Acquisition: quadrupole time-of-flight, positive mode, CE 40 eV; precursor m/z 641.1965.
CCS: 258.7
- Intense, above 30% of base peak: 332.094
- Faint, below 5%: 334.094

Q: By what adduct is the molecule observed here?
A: [2M+Na]+
Q: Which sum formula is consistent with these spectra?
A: C15H19NO4S
Q: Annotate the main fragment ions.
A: 332.094 C15H19NNaO4S+
